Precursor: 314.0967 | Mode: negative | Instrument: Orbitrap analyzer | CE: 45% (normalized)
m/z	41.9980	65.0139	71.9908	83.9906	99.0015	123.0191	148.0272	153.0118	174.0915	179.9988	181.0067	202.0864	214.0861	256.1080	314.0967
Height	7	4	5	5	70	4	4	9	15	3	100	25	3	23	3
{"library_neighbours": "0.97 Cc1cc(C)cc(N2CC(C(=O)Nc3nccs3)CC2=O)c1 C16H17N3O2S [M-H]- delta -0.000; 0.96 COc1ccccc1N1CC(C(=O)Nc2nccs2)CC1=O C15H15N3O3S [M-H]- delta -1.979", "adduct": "[M-H]-", "candidate_formulas": "C16H17N3O2S (-0.5 ppm), C14H19FNO4P (+1.3 ppm), C8H19ClFN7OS (-1.5 ppm), C9H14FN9OS (+4.4 ppm); 25 CHNOPSFCl formulas within 5 ppm", "formula": "C16H17N3O2S", "fragments": "202.0864 C12H12NO2-, 181.0067 C7H5N2O2S-, 174.0915 C11H12NO-, 153.0118 C6H5N2OS-, 123.0191 C5H3N2O2-, 99.0015 C3H3N2S-, 83.9906 C3H2NS-, 41.9980 CNO-", "diagnostic_ions": "41.9980 = cyanate", "smiles": "Cc1ccc(N2CC(C(=O)Nc3nccs3)CC2=O)c(C)c1"}
